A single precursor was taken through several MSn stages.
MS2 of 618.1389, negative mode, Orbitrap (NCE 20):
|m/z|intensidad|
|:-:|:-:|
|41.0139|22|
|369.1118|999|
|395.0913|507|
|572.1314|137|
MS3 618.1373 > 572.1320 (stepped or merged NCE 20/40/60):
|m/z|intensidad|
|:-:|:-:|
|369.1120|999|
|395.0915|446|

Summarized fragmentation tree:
C26H23F3N7O6S- -(CH2O2)-> C25H21F3N7O4S-
1. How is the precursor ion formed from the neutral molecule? [M+HCOO]-
2. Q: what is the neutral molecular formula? C25H22F3N7O4S
3. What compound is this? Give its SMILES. N(c1cccc(S(N)(=O)=O)c1)c1nccc(N(C)c2ccc(NC(=O)Nc3ccc(OC(F)(F)F)cc3)cc2)n1
